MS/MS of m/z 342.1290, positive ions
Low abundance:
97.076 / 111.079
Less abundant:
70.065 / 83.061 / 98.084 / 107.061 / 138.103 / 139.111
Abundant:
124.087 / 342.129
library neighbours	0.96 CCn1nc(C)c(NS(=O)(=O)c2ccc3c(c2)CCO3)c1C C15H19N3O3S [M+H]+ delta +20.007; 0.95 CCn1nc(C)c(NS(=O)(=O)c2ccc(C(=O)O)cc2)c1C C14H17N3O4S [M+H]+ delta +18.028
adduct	[M+H]+
formula	C15H20FN3O3S
precursor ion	C15H21FN3O3S+
fragments	138.103 C7H12N3+; 124.087 C6H10N3+; 107.061 C6H7N2+; 97.076 C5H9N2+
groups	methoxy, sulfonamide, benzene ring, pyrazole, aryl fluoride
smiles	CCn1nc(C)c(NS(=O)(=O)c2ccc(OC)c(F)c2C)c1C
instrument	Bruker timsTOF Pro 2
collision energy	20/40/60 eV combined
ccs	178.4
